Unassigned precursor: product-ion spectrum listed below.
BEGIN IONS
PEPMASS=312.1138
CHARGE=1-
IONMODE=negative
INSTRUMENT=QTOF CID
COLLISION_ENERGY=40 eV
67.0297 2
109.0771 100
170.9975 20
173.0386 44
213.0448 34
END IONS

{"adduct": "[M-H]-", "neutral_mass": "313.1209", "precursor_ion": "C12H18N5O3S-", "fragments": "173.0386 C6H9N2O2S-, 109.0771 C6H9N2-", "formula": "C12H19N5O3S", "rdbe": "6", "groups": "aniline nitrogen, sulfonamide, pyrazole", "smiles": "CC(C)n1cc(S(=O)(=O)Nc2noc(C(C)(C)C)n2)cn1"}
